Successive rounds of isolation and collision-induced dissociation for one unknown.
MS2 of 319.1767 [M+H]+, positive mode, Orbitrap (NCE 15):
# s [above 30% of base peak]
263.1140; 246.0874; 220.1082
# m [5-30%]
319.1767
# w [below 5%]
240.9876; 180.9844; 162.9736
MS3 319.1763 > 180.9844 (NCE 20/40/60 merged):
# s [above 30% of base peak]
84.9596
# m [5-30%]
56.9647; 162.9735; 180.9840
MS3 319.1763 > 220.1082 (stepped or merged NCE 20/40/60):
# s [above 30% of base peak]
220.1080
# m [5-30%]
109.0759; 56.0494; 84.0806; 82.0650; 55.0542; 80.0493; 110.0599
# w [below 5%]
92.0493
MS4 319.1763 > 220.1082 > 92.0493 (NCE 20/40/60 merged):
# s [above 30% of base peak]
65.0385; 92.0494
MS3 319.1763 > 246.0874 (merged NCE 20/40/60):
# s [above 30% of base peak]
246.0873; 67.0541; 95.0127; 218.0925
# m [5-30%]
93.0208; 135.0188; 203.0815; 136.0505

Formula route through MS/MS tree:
C16H23N4O3+ -(C5H9NO)-> C11H14N3O2+ -(C5H8N2O2)-> C6H6N+
C16H23N4O3+ -(C4H11N)-> C12H12N3O3+
- Molecular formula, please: C16H22N4O3
- 2D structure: CC(C)(C)NC(=O)N1CCC(c2nnc(-c3ccco3)o2)CC1
